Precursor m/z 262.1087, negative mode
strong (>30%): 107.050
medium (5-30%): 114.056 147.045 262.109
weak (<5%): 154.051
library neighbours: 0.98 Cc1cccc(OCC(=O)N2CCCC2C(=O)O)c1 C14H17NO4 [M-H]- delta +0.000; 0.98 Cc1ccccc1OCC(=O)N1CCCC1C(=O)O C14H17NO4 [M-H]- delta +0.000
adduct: [M-H]-
neutral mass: 263.1158
formula: C14H17NO4
fragments: 154.051 C7H8NO3-, 147.045 C9H7O2-, 114.056 C5H8NO2-, 107.050 C7H7O-
smiles: Cc1ccc(OCC(=O)N2CCCC2C(=O)O)cc1
instrument: Bruker timsTOF Pro 2
collision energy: 20 eV
ccs: 166.2
